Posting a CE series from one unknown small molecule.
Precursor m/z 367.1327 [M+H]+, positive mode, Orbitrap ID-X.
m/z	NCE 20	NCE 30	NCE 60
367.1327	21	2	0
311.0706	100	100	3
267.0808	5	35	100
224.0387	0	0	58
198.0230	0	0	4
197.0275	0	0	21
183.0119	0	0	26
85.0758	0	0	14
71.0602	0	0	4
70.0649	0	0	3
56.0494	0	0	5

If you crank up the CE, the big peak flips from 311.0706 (C13H13ClFN4O2+) to 267.0808 (C12H13ClFN4+).
1. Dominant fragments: 311.0706 C13H13ClFN4O2+, 267.0808 C12H13ClFN4+, 224.0387 C10H8ClFN3+, 183.0119 C8H5ClFN2+, 85.0758 C4H9N2+
2. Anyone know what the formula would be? C17H20ClFN4O2
3. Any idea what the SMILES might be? c1(F)cc(Cl)cc2c(N3CCN(C(=O)OC(C)(C)C)CC3)ncnc12
